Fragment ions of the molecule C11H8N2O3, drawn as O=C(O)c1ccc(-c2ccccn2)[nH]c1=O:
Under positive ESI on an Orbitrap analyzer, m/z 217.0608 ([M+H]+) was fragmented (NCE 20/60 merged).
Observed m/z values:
DOMINANT (>30%): 116.049	217.060 [C11H9N2O3+]
INTERMEDIATE (5-30%): 134.060	142.053 [C9H6N2+]	143.060 [C9H7N2+]	171.055 [C10H7N2O+]	199.050 [C11H7N2O2+]
MINOR (<5%): 89.038
